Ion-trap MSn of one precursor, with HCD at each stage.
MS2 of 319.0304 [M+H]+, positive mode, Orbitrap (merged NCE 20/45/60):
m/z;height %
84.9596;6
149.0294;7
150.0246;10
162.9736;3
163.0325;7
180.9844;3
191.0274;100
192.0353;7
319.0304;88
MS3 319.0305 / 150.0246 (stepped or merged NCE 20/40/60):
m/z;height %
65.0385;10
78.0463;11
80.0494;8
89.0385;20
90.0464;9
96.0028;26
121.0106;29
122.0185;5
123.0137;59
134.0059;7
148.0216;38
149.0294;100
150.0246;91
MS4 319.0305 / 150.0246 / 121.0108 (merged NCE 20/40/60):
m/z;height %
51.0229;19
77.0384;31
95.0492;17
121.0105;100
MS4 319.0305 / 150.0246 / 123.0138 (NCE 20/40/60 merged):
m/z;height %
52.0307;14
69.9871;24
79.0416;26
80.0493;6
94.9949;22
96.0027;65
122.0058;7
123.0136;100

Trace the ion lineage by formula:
C15H12ClN2O2S+, minus C8H6ClO2 gives C7H6N2S+, minus HN2 gives C7H5S+
C15H12ClN2O2S+, minus C8H6ClO2 gives C7H6N2S+, minus CHN gives C6H5NS+
So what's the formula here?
C15H11ClN2O2S
Propose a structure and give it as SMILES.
O=C(COc1ccc(Cl)cc1)Nc1ccc2ncsc2c1
